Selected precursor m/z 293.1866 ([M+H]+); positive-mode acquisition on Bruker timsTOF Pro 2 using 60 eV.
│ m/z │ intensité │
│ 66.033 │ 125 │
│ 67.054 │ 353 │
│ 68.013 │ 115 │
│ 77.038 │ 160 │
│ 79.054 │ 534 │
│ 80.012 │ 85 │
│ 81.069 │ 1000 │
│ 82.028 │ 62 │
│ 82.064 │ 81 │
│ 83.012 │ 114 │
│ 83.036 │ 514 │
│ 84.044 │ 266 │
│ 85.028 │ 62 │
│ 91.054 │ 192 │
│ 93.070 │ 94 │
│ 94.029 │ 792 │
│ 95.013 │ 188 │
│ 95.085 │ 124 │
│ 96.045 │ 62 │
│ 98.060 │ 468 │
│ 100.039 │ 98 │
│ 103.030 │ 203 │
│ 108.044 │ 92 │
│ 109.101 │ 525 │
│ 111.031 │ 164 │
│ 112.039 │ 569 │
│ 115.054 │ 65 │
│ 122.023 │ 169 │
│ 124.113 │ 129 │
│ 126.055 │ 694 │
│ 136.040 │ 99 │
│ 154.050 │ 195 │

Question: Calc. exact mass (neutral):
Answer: 292.1787
Question: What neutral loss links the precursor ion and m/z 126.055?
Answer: C10H17NO
Question: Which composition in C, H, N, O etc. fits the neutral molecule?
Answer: C16H24N2O3
Question: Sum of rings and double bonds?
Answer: 6
Question: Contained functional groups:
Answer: amide; methoxy; pyrrolidine
Question: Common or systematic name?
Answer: rac-1-[(3aR,6aR)-3,3-dimethyl-octahydrocyclopenta[b]pyrrol-1-yl]-3-(3-methoxy-1,2-oxazol-5-yl)propan-1-one
Question: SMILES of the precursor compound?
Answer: COc1cc(CCC(=O)N2CC(C)(C)C3CCCC32)on1
